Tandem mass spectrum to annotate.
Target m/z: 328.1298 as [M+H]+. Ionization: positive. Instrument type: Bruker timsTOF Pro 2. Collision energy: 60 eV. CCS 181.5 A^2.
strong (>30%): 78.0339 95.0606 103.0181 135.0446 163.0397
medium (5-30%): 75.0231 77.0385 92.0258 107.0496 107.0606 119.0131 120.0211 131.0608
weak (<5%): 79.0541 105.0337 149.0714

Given [M+H]+, one obtains M = 328.1298 - 1.0073 = 327.1225 Da.
50 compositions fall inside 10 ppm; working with C17H17N3O4 (+1.9 ppm; RDBE 11).
Fragment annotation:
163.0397 C9H7O3+, loss of C8H11N3O
135.0446 C8H7O2+, loss of C9H11N3O2
131.0608 C8H7N2+, loss of C9H11NO4
119.0131 C7H3O2+, loss of C10H15N3O2
103.0181 C7H3O+, loss of C10H15N3O3
95.0606 C5H7N2+, loss of C12H11NO4
78.0339 C5H4N+, loss of C12H14N2O4
77.0385 C6H5+, loss of C11H13N3O4; phenyl
75.0231 C6H3+, loss of C11H15N3O4
Fragment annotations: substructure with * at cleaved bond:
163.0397 *C(=O)c1cccc(C(=O)OC)c1
135.0446 *c1cccc(C(=O)OC)c1
119.0131 *OC(=O)c1cccc(*)c1
95.0606 *Nc1ccccn1
The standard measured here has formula C17H17N3O4 and structure c1ccnc(NC(=O)CCNC(=O)c2cccc(C(=O)OC)c2)c1.
